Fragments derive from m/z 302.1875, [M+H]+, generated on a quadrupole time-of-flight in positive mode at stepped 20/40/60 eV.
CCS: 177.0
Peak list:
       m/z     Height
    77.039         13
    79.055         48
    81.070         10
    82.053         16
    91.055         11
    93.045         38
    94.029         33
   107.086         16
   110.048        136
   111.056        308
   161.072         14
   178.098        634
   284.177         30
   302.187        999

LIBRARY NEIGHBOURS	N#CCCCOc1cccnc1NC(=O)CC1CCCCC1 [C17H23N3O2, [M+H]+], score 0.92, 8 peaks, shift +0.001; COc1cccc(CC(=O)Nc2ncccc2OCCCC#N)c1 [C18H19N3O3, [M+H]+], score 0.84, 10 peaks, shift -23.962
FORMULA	C17H23N3O2
FRAGMENTS	178.098 C9H12N3O+; 111.056 C5H7N2O+; 110.048 C5H6N2O+
GROUPS	amide; nitrile; pyridine
SMILES	C1CCC(CCC(=O)Nc2ncccc2OCCCC#N)C1
